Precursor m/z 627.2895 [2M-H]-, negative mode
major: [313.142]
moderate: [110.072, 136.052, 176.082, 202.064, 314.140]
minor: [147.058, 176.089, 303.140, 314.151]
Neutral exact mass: 314.1491
Formula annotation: C15H18N6O2
Annotation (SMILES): Cc1nc2cc(=O)[nH]n2c(C)c1CC(=O)NCCc1ncc[nH]1
Instrument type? Bruker timsTOF Pro 2
Energy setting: stepped 20/40/60 eV
Collision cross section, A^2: 239.1
